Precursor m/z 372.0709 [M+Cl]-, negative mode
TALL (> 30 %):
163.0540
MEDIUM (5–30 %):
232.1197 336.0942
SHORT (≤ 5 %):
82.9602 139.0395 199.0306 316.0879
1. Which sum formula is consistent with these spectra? C11H17F2N5O3S
2. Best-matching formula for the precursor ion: C11H17ClF2N5O3S-
3. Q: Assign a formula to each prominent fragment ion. 336.0942 C11H16F2N5O3S-, 163.0540 C5H11N2O2S-
4. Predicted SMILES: S(=O)(=O)(NC)C1CCN(C(=O)Nc2cnn(C)c2C(F)F)C1
5. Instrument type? Orbitrap ID-X
6. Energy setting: NCE 20%
